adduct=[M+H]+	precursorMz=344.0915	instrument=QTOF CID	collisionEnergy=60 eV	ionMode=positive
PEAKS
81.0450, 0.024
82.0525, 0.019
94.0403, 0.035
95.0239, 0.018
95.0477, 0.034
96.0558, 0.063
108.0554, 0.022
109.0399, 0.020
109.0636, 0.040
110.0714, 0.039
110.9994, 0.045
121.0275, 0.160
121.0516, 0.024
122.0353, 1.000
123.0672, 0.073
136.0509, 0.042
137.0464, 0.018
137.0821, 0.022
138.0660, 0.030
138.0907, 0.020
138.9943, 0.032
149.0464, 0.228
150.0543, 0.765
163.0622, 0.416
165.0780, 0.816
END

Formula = C16H14ClN5O2
Smiles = CN(C)c1ncc(NC(=O)c2cc(-c3cccc(Cl)c3)on2)cn1
